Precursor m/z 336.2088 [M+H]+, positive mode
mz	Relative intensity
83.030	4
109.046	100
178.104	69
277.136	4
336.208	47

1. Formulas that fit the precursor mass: C18H26FN3O2 (+1.8 ppm), C13H26F5N3O (+5.7 ppm), C16H25F4N3 (+9.1 ppm), C14H22FN9 (+9.9 ppm); 21 CHNOPSFCl formulas within 10 ppm
2. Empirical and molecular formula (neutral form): C18H26FN3O2
3. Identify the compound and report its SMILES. CC(C)NC(=O)CCNC(=O)C1CCCN1Cc1ccc(F)cc1
4. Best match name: 3-({1-[(4-fluorophenyl)methyl]pyrrolidin-2-yl}formamido)-N-(propan-2-yl)propanamide
5. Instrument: Bruker timsTOF Pro 2
6. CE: stepped 20/40/60 eV
7. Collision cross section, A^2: 184.2
